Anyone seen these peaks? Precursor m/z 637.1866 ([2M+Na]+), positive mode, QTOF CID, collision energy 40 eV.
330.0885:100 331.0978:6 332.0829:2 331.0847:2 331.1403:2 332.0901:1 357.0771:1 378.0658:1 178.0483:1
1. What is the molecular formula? C14H17N3O3S
2. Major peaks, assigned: 330.0885 C14H17N3NaO3S+
3. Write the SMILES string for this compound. Cc1nnc(C2COCCN2C(=O)C(C)c2cccs2)o1
4. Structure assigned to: 1-[3-(5-methyl-1,3,4-oxadiazol-2-yl)morpholin-4-yl]-2-(thiophen-2-yl)propan-1-one
